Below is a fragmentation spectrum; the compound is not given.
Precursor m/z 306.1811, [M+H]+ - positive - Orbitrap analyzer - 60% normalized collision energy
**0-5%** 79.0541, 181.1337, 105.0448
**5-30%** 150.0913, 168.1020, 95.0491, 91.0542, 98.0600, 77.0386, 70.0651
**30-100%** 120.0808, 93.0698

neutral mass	305.1739
precursor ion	C16H24N3O3+
fragments	150.0913 C9H12NO+; 120.0808 C8H10N+; 95.0491 C6H7O+
formula	C16H23N3O3
rdbe	7
groups	amide; lactam; methoxy; pyridine
smiles	COc1c(C)cnc(CN(C)C(=O)C2CC(=O)N(C)C2)c1C
